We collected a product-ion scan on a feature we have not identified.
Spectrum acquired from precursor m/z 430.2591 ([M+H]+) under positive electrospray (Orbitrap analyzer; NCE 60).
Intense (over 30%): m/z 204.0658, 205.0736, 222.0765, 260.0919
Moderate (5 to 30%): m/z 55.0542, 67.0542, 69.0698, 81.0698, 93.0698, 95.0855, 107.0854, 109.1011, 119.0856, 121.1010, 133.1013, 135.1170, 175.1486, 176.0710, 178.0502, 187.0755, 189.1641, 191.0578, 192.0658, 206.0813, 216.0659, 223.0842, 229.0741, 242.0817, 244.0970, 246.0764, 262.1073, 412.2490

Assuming [M+H]+, subtracting the adduct gives 430.2591 - 1.0073 = 429.2518 Da for the neutral.
Accurate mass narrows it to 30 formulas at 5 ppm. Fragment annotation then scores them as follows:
C25H35NO5 +0.7 ppm, 100%
C18H35N7O3S -0.9 ppm, 66%
C23H37F2NO2S +1.2 ppm, 95%
C19H36N5O4P +3.1 ppm, 66%
C16H34F3N7OS +4.8 ppm, 69%
Top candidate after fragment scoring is C25H35NO5 at +0.7 ppm with RDBE 9.
Peak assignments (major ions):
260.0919 C14H14NO4+, loss of C11H22O
222.0765 C11H12NO4+, loss of C14H24O
216.0659 C12H10NO3+, loss of C13H26O2
205.0736 C11H11NO3+, loss of C14H25O2
204.0658 C11H10NO3+, loss of C14H26O2
191.0578 C10H9NO3+, loss of C15H27O2
187.0755 C12H11O2+, loss of C13H25NO3
178.0502 C9H8NO3+, loss of C16H28O2
95.0855 C7H11+, loss of C18H25NO5
The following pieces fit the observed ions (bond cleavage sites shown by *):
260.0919 *C(C)C1(*)Cc2c(O)cc3c(c2O1)CN(CCO)C3=O
222.0765 *Cc1c(O)cc2c(c1O*)CN(CCO)C2=O
205.0736 *Cc1c(O)cc2c(c1*)CN(CCO)C2=O
204.0658 *Cc1c(O)cc2c(c1*)CN(CCO)C2=O
Ontology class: Organoheterocyclic compounds > Isoindoles and derivatives > Isoindolines
Detected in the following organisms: Stachybotrys cylindrospora, Stachybotrys chartarum
Thus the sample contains Stachybotramide (C25H35NO5), drawn as c12c(cc(O)c3c1OC1(C3)C(C)CCC3C(C)(C)C(O)CCC31C)C(=O)N(CCO)C2.
